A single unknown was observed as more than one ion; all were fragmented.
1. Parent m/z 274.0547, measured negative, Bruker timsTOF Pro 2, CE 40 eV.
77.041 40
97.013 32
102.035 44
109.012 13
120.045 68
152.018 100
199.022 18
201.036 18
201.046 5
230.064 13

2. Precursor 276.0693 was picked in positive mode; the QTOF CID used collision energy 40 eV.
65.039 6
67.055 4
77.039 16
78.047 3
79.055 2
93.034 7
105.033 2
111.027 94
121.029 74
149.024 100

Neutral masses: 275.0620 from 274.0547 as [M-H]-; 275.0620 from 276.0693 as [M+H]+.
What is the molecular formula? C14H13NO3S
What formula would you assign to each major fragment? from the [M+H]+ precursor, 149.024 C8H5O3+, 121.029 C7H5O2+, 111.027 C6H7S+, 93.034 C6H5O+, 77.039 C6H5+
Please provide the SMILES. O=C(O)c1cccc(C(=O)NCCc2ccsc2)c1
